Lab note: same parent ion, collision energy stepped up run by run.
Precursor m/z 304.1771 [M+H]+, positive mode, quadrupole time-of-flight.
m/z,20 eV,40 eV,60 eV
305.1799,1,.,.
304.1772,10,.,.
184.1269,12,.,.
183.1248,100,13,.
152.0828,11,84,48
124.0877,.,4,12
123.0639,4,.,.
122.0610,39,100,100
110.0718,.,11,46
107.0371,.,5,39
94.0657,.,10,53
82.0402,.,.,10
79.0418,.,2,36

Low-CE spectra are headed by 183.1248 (C8H15N4O+); high-CE spectra are headed by 122.0610 (C7H8NO+).
Assigned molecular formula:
C15H21N5O2
Best-matching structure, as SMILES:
CCc1[nH]ccc1C(=O)N(C)CC1OCCC1c1ncn[nH]1
